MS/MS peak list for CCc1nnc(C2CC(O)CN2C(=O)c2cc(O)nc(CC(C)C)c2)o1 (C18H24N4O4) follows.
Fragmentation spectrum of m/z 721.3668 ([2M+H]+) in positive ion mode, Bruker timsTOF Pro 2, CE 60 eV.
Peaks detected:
>30%: [178.087 [C10H12NO2+], 245.128 [C14H17N2O2+], 263.140 [C14H19N2O3+]]
<5%: [68.051 [C4H6N+], 94.030 [C5H4NO+]]
CCS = 265.9
